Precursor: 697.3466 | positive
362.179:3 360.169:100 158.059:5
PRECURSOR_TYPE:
[2M+Na]+
Empirical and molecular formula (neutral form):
C20H23N3O2
Which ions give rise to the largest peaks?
360.169 C20H23N3NaO2+, 158.059 C8H9NNaO+
Q: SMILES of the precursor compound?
CCCn1cc(C(=O)NCc2c(C)cc(C)[nH]c2=O)c2ccccc21
Common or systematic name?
N-[(4,6-dimethyl-2-oxo-1,2-dihydropyridin-3-yl)methyl]-1-propyl-1H-indole-3-carboxamide
Instrument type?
Bruker timsTOF Pro 2
Which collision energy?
40 eV
CCS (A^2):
260.1
